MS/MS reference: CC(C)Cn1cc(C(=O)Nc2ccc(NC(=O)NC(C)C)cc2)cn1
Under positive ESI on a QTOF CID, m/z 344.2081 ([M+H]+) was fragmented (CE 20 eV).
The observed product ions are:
151.0876; 109 "C8H11N2O+"
229.0720; 37 "C11H9N4O2+"
259.1554; 148 "C14H19N4O+"
285.1350; 884 "C15H17N4O2+"
302.1602; 97 "C15H20N5O2+"
344.2082; 999 "C18H26N5O2+"
CCS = 198.9
